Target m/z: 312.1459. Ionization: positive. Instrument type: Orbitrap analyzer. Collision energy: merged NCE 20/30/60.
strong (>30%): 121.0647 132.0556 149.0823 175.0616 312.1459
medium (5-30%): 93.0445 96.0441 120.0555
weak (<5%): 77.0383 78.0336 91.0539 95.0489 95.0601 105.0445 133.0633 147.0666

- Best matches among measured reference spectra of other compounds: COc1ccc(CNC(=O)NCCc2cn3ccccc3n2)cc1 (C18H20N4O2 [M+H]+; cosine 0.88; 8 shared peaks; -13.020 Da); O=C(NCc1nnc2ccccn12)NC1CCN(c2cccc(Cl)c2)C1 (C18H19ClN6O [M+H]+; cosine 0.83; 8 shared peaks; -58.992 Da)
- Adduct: [M+H]+
- Monoisotopic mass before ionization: 311.1382
- What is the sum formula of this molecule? C16H17N5O2
- Identify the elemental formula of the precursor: C16H18N5O2+
- Any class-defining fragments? 121.0647 = methoxybenzyl; 91.0539 = benzyl/tropylium
- Double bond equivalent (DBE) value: 11
- Structure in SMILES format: COc1ccc(CNC(=O)NCc2nnc3ccccn23)cc1
- Compound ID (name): 1-(4-methoxybenzyl)-3-([1,2,4]triazolo[4,3-a]pyridin-3-ylmethyl)urea
